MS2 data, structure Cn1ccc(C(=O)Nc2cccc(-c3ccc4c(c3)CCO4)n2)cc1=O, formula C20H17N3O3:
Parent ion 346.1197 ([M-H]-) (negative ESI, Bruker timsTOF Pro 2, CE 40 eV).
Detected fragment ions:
abundant, above 30% of base peak | 108.045 [C6H6NO-]
less abundant, 5-30% | 197.078, 237.064 [C14H9N2O2-], 237.076, 346.117 [C20H16N3O3-]
